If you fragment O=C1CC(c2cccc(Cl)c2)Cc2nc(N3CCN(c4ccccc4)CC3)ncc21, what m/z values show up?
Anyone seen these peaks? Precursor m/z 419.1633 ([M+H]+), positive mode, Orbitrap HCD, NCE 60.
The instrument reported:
WEAK [0-5%]: [191.104,217.120]
MEDIUM [5-30%]: [118.065 [C8H8N+],134.071 [C7H8N3+],135.066,160.087 [C9H10N3+],188.082 [C10H10N3O+],326.106 [C18H17ClN3O+]]
STRONG [30-100%]: [120.081 [C8H10N+],162.066 [C8H8N3O+],300.090 [C16H15ClN3O+]]
